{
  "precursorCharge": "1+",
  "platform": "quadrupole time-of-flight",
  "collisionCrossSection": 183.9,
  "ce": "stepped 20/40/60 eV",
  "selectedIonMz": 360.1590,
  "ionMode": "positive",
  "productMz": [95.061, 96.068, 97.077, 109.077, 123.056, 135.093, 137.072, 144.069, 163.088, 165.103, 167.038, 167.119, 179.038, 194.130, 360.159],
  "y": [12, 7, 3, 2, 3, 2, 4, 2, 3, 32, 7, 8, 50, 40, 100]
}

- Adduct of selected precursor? [M+H]+
- Candidate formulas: C18H22ClN5O (+1.2 ppm), C16H21N7OS (-3.1 ppm), C21H18FN5 (-8.1 ppm); 67 CHNOPSFCl formulas within 10 ppm
- Predicted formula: C18H22ClN5O
- Key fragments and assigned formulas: 179.038 C9H8ClN2+; 167.119 C9H15N2O+; 167.038 C8H8ClN2+; 137.072 C7H9N2O+; 97.077 C5H9N2+; 96.068 C5H8N2+; 95.061 C5H7N2+
- Output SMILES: Cn1ccnc1C1OCCCC1NCc1nc2ccc(Cl)cc2n1C
